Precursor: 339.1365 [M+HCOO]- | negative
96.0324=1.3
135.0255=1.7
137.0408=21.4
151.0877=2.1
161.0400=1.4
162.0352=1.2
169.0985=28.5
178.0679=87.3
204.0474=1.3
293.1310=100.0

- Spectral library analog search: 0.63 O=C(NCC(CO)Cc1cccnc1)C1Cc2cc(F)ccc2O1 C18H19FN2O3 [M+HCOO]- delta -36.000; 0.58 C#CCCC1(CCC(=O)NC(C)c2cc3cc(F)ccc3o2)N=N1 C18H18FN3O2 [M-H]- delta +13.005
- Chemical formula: C15H19FN2O3
- Precursor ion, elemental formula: C16H20FN2O5-
- Notes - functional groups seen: alcohol, urea, benzene ring, furan, aryl fluoride
- Structure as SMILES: CCC(CO)NC(=O)NC(C)c1cc2cccc(F)c2o1
- MS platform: Bruker timsTOF Pro 2
- Energy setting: 20/40/60 eV combined
- CCS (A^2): 183.0
